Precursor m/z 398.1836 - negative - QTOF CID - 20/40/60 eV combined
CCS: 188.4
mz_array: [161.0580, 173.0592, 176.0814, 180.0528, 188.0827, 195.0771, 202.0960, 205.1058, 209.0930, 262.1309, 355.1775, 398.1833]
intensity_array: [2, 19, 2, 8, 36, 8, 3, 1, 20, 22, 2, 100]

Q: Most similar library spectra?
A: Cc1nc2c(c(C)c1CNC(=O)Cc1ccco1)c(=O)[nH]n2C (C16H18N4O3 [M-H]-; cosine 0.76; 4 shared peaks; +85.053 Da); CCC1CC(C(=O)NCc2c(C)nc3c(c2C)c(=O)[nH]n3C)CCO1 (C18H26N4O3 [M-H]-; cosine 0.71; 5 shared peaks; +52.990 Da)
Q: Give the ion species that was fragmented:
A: [M-H]-
Q: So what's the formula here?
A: C20H25N5O4
Q: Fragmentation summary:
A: 262.1309 C12H16N5O2-; 209.0930 C10H13N2O3-; 195.0771 C9H11N2O3-; 188.0827 C10H10N3O-
Q: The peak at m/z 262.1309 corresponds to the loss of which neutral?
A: C8H8O2
Q: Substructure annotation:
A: methoxy; urea; benzene ring; pyridine; pyrazole
Q: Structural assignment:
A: COc1ccc(CNC(=O)NCc2c(C)nc3c(c2C)c(=O)[nH]n3C)cc1OC
Q: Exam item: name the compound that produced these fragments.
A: 1-[(3,4-dimethoxyphenyl)methyl]-3-({1,4,6-trimethyl-3-oxo-1H,2H,3H-pyrazolo[3,4-b]pyridin-5-yl}methyl)urea
